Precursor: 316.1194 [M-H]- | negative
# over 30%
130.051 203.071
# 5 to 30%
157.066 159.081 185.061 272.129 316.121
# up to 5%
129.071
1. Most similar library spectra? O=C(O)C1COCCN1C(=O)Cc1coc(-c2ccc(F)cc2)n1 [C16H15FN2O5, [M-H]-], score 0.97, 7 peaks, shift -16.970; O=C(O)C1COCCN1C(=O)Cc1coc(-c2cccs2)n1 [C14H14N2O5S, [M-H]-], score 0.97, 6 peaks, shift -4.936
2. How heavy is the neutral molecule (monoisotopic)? 317.1263
3. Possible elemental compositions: C17H19NO5 (+1.1 ppm), C12H20ClF4N3 (-4.8 ppm), C10H16FN7O4 (+6.0 ppm); 45 CHNOPSFCl formulas within 10 ppm
4. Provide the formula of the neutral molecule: C17H19NO5
5. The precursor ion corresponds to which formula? C17H18NO5-
6. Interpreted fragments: 185.061 C12H9O2-; 157.066 C11H9O-; 130.051 C5H8NO3-
7. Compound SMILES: Cc1ccc2c(CC(=O)N3CCOCC3C(=O)O)coc2c1C
8. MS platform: Bruker timsTOF Pro 2
9. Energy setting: stepped 20/40/60 eV
10. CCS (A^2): 182.0
